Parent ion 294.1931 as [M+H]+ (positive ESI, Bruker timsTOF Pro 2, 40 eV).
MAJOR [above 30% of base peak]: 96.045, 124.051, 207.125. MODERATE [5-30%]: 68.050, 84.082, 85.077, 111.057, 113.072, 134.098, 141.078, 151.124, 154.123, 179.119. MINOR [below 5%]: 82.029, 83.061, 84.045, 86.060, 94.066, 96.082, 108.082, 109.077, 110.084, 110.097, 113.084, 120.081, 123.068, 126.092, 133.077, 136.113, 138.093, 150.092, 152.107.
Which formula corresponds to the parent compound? C14H23N5O2. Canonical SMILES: Cc1c(C(=O)NC2CCCC2N2CCC(O)C2)nnn1C. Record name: N-[(1R,2S)-2-(3-hydroxypyrrolidin-1-yl)cyclopentyl]-1,5-dimethyl-1H-1,2,3-triazole-4-carboxamide.
